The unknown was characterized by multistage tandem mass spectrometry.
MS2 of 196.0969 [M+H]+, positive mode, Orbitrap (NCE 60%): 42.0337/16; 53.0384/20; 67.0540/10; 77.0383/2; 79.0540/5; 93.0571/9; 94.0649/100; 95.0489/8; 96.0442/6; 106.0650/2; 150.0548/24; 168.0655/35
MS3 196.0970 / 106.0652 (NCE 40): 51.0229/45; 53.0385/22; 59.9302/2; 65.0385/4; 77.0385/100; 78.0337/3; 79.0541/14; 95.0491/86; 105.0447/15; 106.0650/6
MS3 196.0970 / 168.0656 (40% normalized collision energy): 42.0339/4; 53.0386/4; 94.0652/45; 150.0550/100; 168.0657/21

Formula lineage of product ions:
C10H14NO3+, minus C3H6O3 gives C7H8N+
C10H14NO3+, minus C2H4 gives C8H10NO3+
- Give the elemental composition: C10H13NO3
- Structure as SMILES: CCn1c(C)cc(C)c(C(=O)O)c1=O
